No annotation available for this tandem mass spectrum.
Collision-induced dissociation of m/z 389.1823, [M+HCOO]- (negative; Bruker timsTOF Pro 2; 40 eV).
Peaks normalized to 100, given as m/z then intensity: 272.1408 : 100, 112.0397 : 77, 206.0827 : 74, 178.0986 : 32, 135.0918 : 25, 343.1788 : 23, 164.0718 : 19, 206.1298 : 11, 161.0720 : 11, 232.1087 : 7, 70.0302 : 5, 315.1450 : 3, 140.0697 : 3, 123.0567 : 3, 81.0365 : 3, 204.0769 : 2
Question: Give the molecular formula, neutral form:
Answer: C18H24N4O3
Question: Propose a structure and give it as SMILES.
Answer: CCN1C(=O)CCC(C(=O)NCCc2ccco2)C1c1nccn1C
